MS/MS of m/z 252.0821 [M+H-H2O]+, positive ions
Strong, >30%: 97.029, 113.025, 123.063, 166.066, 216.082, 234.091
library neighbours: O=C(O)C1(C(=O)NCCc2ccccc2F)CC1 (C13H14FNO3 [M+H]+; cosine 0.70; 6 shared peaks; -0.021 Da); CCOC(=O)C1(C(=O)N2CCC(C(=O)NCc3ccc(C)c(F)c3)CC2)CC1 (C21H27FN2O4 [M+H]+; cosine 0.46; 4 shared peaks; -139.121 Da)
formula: C13H13F2NO3
fragments: 216.082 C13H11FNO+; 166.066 C9H9FNO+; 97.029 C5H5O2+
smiles: c1cc(F)c(CCNC(=O)C2(C(=O)O)CC2)c(F)c1
name: 1-{[2-(2,6-difluorophenyl)ethyl]carbamoyl}cyclopropane-1-carboxylic acid
instrument: Bruker timsTOF Pro 2
collision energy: 20 eV
